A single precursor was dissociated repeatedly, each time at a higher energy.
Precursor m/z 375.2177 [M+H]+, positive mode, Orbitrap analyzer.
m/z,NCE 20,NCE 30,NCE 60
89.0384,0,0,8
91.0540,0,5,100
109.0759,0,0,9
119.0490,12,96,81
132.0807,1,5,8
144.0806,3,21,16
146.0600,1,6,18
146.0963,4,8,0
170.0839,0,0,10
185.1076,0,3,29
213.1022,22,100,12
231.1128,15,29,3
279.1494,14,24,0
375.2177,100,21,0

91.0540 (C7H7+) becomes the base peak at high energy, while 375.2177 (C23H27N4O+) holds that role at low energy.
fragments: 279.1494 C18H19N2O+; 213.1022 C13H13N2O+; 185.1076 C12H13N2+; 146.0600 C9H8NO+; 144.0806 C10H10N+; 119.0490 C8H7O+; 91.0540 C7H7+
formula: C23H26N4O
smiles: Cc1cc(C)n(Cc2cccc(C(=O)N3CC(N)C(c4ccccc4)C3)c2)n1
name: (3S,4R)-1-{3-[(3,5-dimethyl-1H-pyrazol-1-yl)methyl]benzoyl}-4-phenylpyrrolidin-3-amine
